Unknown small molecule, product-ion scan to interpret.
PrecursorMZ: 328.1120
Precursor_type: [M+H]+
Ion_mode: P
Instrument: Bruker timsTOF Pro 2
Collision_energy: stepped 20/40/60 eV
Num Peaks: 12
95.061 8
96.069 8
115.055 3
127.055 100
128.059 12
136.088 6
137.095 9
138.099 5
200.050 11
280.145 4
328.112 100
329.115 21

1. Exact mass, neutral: 327.1041
2. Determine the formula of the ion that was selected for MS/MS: C17H18N3O2S+
3. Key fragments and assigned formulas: 136.088 C7H10N3+; 127.055 C10H7+; 95.061 C5H7N2+
4. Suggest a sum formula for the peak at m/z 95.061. C5H7N2+
5. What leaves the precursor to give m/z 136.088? C10H8O2S
6. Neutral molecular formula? C17H17N3O2S
7. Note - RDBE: 11
8. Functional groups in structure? aniline nitrogen; sulfonamide; benzene ring; pyrimidine
9. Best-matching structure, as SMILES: CCc1cc(NS(=O)(=O)c2cccc3ccccc23)nc(C)n1
10. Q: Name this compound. N-(6-ethyl-2-methylpyrimidin-4-yl)naphthalene-1-sulfonamide
